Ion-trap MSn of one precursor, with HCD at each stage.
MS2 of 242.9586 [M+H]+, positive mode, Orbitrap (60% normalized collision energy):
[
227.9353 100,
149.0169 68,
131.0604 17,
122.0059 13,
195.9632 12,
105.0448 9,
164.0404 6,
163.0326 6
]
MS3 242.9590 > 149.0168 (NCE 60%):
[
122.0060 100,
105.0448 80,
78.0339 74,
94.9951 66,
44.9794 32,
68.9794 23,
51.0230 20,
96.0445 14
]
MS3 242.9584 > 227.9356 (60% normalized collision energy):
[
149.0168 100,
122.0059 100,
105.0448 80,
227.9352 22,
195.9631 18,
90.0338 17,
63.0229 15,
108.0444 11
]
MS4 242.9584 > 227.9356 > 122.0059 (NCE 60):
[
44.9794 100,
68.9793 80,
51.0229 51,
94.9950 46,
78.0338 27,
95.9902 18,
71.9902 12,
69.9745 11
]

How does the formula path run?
C8H8BrN2S+ -(CH3Br)-> C7H5N2S+
C8H8BrN2S+ -(CH3)-> C7H5BrN2S+
1. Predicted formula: C8H7BrN2S
2. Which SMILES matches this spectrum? c1(Br)ccc2nc(SC)[nH]c2c1
